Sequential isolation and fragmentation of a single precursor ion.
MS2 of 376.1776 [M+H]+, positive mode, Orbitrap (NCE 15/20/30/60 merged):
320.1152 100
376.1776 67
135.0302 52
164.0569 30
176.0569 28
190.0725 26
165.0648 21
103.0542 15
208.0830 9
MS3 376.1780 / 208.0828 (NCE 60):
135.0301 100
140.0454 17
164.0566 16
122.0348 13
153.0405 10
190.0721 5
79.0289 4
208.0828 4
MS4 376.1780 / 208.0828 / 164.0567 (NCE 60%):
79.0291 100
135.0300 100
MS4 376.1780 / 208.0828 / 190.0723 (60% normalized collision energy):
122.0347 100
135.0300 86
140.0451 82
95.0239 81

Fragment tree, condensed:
C18H23FN5O3+, minus C10H13FO gives C8H10N5O2+, minus C2H4O gives C6H6N5O+
C18H23FN5O3+, minus C10H13FO gives C8H10N5O2+, minus H2O gives C8H8N5O+
1. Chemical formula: C18H22FN5O3
2. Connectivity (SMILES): CC(C)(C)n1ncc2c(=O)[nH]c(NCC(O)COc3ccc(F)cc3)nc21
